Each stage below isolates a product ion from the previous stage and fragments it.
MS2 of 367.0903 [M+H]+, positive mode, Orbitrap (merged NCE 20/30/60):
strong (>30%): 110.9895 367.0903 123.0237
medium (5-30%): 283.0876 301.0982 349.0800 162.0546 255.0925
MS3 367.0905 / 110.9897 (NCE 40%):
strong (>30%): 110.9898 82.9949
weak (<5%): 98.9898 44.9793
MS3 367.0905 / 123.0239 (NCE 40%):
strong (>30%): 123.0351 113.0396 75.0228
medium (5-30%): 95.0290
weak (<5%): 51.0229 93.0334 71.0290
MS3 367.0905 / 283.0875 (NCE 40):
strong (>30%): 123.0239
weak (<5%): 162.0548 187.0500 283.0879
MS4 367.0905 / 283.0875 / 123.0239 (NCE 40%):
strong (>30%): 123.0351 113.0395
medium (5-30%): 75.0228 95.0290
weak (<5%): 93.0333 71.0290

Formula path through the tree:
C20H16FN2O2S+, minus C15H13FN2O gives C5H3OS+
C20H16FN2O2S+, minus C13H12N2OS gives C7H4FO+
C20H16FN2O2S+, minus C4H4S gives C16H12FN2O2+, minus C9H8N2O gives C7H4FO+
Formula: C20H15FN2O2S
Smiles: O=C(Nc1ccc2c(c1)N(C(=O)c1cccs1)CC2)c1ccc(F)cc1
